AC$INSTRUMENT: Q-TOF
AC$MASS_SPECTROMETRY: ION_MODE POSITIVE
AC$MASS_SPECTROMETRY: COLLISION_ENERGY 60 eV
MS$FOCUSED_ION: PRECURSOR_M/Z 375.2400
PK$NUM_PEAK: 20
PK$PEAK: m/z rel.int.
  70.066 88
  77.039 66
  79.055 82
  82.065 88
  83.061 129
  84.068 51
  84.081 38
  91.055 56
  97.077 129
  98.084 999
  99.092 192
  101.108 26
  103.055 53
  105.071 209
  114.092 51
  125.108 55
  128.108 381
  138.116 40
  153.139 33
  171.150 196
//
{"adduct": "[M+H]+", "formula": "C20H30N4O3", "smiles": "O(Cc1noc(CN2CCN(C(CC)CO)CC2)n1)c1cc(C)cc(C)c1"}
